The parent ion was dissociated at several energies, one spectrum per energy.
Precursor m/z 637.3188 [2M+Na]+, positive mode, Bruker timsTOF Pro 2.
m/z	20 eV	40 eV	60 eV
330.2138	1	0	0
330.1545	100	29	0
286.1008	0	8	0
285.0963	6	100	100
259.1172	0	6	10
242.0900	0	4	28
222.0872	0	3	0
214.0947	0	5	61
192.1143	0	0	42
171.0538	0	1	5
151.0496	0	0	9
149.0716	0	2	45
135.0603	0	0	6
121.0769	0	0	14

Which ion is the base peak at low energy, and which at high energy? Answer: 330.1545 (C14H21N5NaO3+) and 285.0963 (C12H14N4NaO3+), respectively.
Question: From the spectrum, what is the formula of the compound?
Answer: C14H21N5O3
Question: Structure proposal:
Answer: CCNC(=O)NC(=O)CN(C)CC(=O)Nc1cccc(C)n1
